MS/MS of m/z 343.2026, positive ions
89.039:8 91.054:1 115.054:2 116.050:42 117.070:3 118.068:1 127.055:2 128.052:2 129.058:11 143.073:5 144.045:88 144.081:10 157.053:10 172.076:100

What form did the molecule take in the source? [M+H]+. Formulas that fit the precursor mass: C20H26N2O3 (+2.9 ppm), C17H27F5O (-8.4 ppm), C13H31FN4OS2 (+8.7 ppm); 39 CHNOPSFCl formulas within 10 ppm. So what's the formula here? C20H26N2O3. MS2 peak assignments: 172.076 C11H10NO+; 144.045 C9H6NO+; 116.050 C8H6N+. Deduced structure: CCn1cc(C(=O)N2CCCC2C2COCCC2O)c2ccccc21. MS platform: Bruker timsTOF Pro 2. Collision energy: 60 eV. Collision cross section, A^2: 184.8.
